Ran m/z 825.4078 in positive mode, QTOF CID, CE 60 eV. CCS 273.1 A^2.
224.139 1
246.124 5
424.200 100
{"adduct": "[2M+Na]+", "formula": "C17H31N5O4S", "fragments": "246.124 C13H16N3O2+", "groups": "sulfonamide; urea; piperidine; pyrrolidine", "smiles": "CS(=O)(=O)NC1CCCN(C(=O)NC2CCCN(C(=O)N3CCCC3)C2)C1", "name": "3-methanesulfonamido-N-[1-(pyrrolidine-1-carbonyl)piperidin-3-yl]piperidine-1-carboxamide"}
